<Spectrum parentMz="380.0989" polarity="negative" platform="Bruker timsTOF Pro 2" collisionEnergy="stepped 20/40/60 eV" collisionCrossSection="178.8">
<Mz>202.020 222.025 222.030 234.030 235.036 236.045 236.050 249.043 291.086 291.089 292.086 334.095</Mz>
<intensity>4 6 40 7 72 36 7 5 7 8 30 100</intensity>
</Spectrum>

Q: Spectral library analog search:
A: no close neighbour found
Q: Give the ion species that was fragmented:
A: [M+HCOO]-
Q: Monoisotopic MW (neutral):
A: 335.0994
Q: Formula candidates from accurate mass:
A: C10H23Cl2N3O5 (-2.3 ppm), C16H21Cl2F2N (-3.6 ppm), C15H12F3N5O (+3.9 ppm), C10H18F4N3O3P (-4.5 ppm); 70 CHNOPSFCl formulas within 10 ppm
Q: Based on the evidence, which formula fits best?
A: C15H12F3N5O
Q: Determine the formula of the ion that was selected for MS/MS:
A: C16H13F3N5O3-
Q: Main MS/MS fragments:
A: 334.095 C15H11F3N5O-; 291.086 C14H10F3N4-; 236.045 C11H5F3N3-
Q: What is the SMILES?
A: N#Cc1cnc2c(F)c(F)c(F)cc2c1N1CCNC(C(N)=O)C1
Q: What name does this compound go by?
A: 4-(3-cyano-6,7,8-trifluoroquinolin-4-yl)piperazine-2-carboxamide
